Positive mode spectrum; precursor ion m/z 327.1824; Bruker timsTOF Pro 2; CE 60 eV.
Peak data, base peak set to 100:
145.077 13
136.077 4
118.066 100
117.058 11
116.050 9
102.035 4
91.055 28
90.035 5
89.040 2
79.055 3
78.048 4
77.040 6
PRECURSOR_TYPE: [M+H]+. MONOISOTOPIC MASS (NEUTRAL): 326.1743. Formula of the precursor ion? C18H23N4O2+. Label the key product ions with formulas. 145.077 C9H9N2+; 118.066 C8H8N+; 117.058 C8H7N+; 116.050 C8H6N+; 77.040 C6H5+. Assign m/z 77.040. C6H5+. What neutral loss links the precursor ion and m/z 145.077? C9H14N2O2. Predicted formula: C18H22N4O2. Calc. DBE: 10. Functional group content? amide, alcohol, pyridine, imidazole. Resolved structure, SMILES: O=C(NC1CC(Cn2ccnc2)CC1O)c1cc(C2CC2)ccn1.
